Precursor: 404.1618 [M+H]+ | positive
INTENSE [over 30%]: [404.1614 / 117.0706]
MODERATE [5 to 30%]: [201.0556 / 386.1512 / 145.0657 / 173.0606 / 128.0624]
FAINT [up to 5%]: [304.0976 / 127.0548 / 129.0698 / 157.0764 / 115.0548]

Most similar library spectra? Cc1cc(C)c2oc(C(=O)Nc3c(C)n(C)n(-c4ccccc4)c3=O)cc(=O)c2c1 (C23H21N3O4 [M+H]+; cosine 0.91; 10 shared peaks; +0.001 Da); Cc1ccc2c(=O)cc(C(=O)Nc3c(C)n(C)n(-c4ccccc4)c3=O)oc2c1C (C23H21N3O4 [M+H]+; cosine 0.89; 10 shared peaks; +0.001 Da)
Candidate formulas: C11H24F3N9S2 (-0.7 ppm), C17H26ClF4NO3 (+2.0 ppm), C23H21N3O4 (+3.3 ppm), C10H23F2N9O4S (-4.1 ppm); 127 CHNOPSFCl formulas within 10 ppm
What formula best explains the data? C23H21N3O4
Major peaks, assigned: 386.1512 C23H20N3O3+, 201.0556 C12H9O3+, 117.0706 C9H9+
What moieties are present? amide, benzene ring, pyrazole
Putative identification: N-(1,5-dimethyl-3-oxo-2-phenyl-2,3-dihydro-1H-pyrazol-4-yl)-6-ethyl-4-oxo-4H-chromene-2-carboxamide
Connectivity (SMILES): c1cc2oc(C(=O)Nc3c(C)n(C)n(-c4ccccc4)c3=O)cc(=O)c2cc1CC
Instrument: Bruker timsTOF Pro 2
Which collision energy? 20/40/60 eV combined
CCS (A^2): 203.8
